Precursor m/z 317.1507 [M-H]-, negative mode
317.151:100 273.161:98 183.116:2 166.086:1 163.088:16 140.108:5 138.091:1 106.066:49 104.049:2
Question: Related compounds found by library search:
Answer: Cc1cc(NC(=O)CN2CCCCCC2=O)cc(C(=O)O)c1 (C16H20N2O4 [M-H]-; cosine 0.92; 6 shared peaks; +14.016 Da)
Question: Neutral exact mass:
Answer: 318.1580
Question: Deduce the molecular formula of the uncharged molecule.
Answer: C17H22N2O4
Question: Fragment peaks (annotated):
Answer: 273.161 C16H21N2O2-, 163.088 C9H11N2O-, 140.108 C8H14NO-, 106.066 C7H8N-
Question: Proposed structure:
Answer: Cc1ccc(NC(=O)CN2CCCCCCC2=O)cc1C(=O)O
Question: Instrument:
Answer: Bruker timsTOF Pro 2
Question: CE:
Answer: 20/40/60 eV combined
Question: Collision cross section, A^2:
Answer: 188.6
